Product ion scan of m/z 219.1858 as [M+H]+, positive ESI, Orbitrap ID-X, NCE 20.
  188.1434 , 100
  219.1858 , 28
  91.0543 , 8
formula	C14H22N2
diagnostic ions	91.0543 = benzyl/tropylium
groups	secondary amine; tertiary amine; benzene ring; piperidine
smiles	CNC1CN(Cc2ccccc2)CCC1C
name	1-BENZYL-N,4-DIMETHYLPIPERIDIN-3-AMINE
